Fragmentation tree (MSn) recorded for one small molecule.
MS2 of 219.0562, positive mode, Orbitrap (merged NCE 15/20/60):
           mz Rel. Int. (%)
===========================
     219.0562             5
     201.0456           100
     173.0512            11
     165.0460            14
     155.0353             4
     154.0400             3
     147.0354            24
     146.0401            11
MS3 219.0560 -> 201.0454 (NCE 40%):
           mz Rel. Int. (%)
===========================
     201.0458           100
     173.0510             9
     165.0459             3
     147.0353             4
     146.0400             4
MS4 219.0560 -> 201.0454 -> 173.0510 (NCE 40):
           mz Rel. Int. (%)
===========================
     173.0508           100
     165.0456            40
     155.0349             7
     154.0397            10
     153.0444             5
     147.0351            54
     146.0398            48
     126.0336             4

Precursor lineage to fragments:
C11H8FN2O2+ -(H2O)-> C11H6FN2O+ -(CO)-> C10H6FN2+
Adduct: [M+H]+
Formula: C11H7FN2O2
Smiles: c1(C(=O)O)c(F)cccc1-c1ncccn1
